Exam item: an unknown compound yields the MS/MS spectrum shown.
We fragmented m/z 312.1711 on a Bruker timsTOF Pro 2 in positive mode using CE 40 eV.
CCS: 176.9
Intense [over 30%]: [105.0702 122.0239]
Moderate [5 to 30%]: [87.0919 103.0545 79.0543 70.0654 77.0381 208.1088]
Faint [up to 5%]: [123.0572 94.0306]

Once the [M+H]+ adduct is accounted for, M = 312.1711 - 1.0073 = 311.1638 Da.
Within 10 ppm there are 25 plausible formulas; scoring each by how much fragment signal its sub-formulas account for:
C18H21N3O2 +1.4 ppm, 100%
C15H22FN3O3 -2.2 ppm, 100%
C13H22ClN7 +4.2 ppm, 100%
C11H18FN9O +6.4 ppm, 100%
In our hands C18H21N3O2 and C13H22ClN7 covered the product ions equally; we went with C18H21N3O2 (+1.4 ppm, RDBE 10).
Assigned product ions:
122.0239 C6H4NO2+, loss of C12H18N2
105.0702 C8H9+, loss of C10H13N3O2
103.0545 C8H7+, loss of C10H15N3O2
87.0919 C4H11N2+, loss of C14H11NO2
79.0543 C6H7+, loss of C12H15N3O2
77.0381 C6H5+, loss of C12H17N3O2; phenyl
70.0654 C4H8N+, loss of C14H14N2O2; pyrrolinium (proline/pyrrolidine immonium)
With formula C18H21N3O2, the structure that explains the spectrum is CC(c1ccccc1)N1CCC(NC(=O)c2ccc(O)nc2)C1.
